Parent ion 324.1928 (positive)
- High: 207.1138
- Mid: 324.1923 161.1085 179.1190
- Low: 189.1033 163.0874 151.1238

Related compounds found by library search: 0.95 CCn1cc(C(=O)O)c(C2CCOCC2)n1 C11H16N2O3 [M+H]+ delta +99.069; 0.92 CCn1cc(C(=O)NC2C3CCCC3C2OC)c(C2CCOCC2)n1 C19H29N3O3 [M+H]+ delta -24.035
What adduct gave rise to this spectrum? [M+H]+
What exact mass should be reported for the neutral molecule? 323.1845
Possible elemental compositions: C13H26FN3O5 (-0.4 ppm), C9H22F5N7 (-0.5 ppm), C17H21N7 (-1.0 ppm), C16H25N3O4 (+3.1 ppm), C13H29N3O4S (-7.3 ppm); 24 CHNOPSFCl formulas within 10 ppm
From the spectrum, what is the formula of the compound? C16H25N3O4
What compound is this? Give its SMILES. CCn1cc(C(=O)NC2COCC2OC)c(C2CCOCC2)n1
Instrument: Bruker timsTOF Pro 2
Which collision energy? 20 eV
Collision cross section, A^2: 179.8
